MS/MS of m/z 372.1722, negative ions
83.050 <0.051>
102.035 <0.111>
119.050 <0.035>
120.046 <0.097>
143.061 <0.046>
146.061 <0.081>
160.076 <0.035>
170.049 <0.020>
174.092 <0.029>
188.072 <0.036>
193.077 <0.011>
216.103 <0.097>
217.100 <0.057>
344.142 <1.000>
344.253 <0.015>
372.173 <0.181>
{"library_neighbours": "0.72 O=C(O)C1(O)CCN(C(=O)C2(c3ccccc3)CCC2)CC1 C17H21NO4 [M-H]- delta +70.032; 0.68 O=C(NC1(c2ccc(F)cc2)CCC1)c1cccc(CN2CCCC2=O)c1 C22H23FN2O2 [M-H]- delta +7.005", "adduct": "[M-H]-", "formula": "C23H23N3O2", "neutral_losses": "C2H4 (ethylene) to 344.142", "name": "1-benzoyl-N-[1-(4-cyanophenyl)cyclobutyl]pyrrolidine-3-carboxamide", "smiles": "N#Cc1ccc(C2(NC(=O)C3CCN(C(=O)c4ccccc4)C3)CCC2)cc1", "instrument": "Bruker timsTOF Pro 2", "collision_energy": "stepped 20/40/60 eV", "ccs": "194.9"}
